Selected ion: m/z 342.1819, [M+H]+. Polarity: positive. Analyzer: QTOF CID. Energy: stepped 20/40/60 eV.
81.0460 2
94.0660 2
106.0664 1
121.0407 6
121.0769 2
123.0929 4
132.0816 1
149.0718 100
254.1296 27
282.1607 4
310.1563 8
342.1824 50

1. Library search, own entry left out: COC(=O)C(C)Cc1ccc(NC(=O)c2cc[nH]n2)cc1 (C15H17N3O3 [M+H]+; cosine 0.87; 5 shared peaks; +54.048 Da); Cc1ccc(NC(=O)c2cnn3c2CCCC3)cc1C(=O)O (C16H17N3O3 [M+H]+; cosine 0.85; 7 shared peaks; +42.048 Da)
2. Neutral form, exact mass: 341.1739
3. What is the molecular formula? C19H23N3O3
4. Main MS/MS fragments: 310.1563 C18H20N3O2+, 254.1296 C15H16N3O+, 149.0718 C8H9N2O+
5. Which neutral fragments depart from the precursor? CH4O (methanol) to 310.1563
6. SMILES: COC(=O)C(C)Cc1ccc(NC(=O)c2cnn3c2CCCC3)cc1
